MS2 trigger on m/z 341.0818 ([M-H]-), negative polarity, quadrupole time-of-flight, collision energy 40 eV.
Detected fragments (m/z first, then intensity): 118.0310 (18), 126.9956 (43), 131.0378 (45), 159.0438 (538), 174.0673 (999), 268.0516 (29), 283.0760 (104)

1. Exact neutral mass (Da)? 342.0884
2. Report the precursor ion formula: C17H14ClN4O2-
3. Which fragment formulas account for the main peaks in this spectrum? 283.0760 C15H12ClN4-; 174.0673 C9H8N3O-
4. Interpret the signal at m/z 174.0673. C9H8N3O-
5. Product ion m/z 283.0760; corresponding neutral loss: C2H2O2
6. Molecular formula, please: C17H15ClN4O2
7. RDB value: 12
8. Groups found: amide; benzene ring; aryl chloride
9. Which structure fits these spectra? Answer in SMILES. Cn1ncnc1-c1ccc(OCC(=O)Nc2cccc(Cl)c2)cc1
